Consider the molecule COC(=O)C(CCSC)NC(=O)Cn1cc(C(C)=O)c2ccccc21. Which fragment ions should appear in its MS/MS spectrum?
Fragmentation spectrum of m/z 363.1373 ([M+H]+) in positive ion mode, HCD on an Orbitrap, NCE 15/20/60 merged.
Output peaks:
- up to 5%: 144.0809	289.1009
- 5 to 30%: 43.0179	168.0809	172.0759	200.0706	213.1025	273.1236	363.1371
- over 30%: 130.0652	261.1056	321.1268
